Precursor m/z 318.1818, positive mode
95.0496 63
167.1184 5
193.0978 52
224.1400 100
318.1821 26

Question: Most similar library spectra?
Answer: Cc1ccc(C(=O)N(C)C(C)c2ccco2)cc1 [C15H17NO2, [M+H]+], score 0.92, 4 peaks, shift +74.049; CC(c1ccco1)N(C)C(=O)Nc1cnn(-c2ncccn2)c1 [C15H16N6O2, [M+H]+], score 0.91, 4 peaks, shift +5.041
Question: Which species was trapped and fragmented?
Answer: [M+H]+
Question: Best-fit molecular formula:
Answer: C17H23N3O3
Question: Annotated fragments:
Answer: 224.1400 C11H18N3O2+; 193.0978 C10H13N2O2+; 95.0496 C6H7O+
Question: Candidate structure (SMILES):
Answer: Cc1ccc(CN(C)C(=O)C2CCCOC2c2nccn2C)o1
Question: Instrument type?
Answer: Bruker timsTOF Pro 2
Question: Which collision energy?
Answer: 20 eV
Question: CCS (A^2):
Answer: 169.7
